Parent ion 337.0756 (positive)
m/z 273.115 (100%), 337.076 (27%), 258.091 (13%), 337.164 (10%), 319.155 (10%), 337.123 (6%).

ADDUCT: [M+H]+
NEUTRAL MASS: 336.0692
CANDIDATE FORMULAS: C10H22Cl2N2O4S (+1.8 ppm), C11H18Cl2N6S (-2.2 ppm), C14H13FN4O3S (-2.7 ppm); 52 CHNOPSFCl formulas within 5 ppm
FORMULA: C14H13FN4O3S
SMILES: CN1c2ccc(NC(=O)c3cncc(F)c3)cc2N(C)S1(=O)=O
INSTRUMENT: Orbitrap ID-X
COLLISION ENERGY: 20% (normalized)
